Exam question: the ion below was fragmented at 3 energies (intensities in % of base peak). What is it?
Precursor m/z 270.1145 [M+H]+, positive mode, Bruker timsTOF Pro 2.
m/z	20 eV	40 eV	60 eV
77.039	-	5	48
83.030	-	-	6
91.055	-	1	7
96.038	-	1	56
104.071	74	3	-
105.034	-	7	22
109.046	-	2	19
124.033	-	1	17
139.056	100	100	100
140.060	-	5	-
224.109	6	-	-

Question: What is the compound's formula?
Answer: C13H16FNO4
Question: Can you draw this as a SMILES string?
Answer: COc1ccc(CC(=O)NC(C)(C)C(=O)O)cc1F
